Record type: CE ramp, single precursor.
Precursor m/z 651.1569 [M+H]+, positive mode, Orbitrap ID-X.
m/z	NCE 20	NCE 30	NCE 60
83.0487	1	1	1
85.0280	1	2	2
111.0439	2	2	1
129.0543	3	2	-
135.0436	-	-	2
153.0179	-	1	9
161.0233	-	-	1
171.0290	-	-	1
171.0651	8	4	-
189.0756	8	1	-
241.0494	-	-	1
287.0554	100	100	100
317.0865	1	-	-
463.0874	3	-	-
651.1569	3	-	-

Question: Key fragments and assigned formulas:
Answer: 287.0554 C15H11O6+
Question: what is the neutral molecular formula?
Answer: C29H30O17
Question: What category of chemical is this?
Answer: Flavonoid glycosides
Question: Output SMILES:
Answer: CC(=O)OC1C(O)C(C)OC(OC2C(Oc3cc(O)c4c(=O)cc(-c5ccc(O)c(O)c5)oc4c3)OC(C(=O)O)C(O)C2O)C1O
